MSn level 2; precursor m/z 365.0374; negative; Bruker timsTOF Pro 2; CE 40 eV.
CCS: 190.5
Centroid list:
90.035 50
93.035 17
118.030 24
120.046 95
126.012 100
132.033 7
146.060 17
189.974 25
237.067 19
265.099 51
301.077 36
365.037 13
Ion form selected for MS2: [M-H]-. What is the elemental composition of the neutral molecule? C16H15ClN2O4S. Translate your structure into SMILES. NS(=O)(=O)c1ccc(C(=O)NC2CCOc3ccccc32)c(Cl)c1.
